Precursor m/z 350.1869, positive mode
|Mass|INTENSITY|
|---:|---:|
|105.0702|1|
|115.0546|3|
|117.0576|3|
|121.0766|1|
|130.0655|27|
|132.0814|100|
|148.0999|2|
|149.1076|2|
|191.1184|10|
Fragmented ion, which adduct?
[M+H]+
State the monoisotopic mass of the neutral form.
349.1790
Which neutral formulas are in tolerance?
C14H23N9S (-0.3 ppm), C21H23N3O2 (+1.7 ppm), C15H25F2N3O4 (-4.8 ppm), C19H22F3N3 (+8.7 ppm); 41 CHNOPSFCl formulas within 10 ppm
Elemental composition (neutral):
C21H23N3O2
Candidate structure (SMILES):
CC(=O)N1CCCc2cc(NC(=O)C3Cc4ccccc4CN3)ccc21
Instrument:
Bruker timsTOF Pro 2
CE:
40 eV
CCS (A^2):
187.5
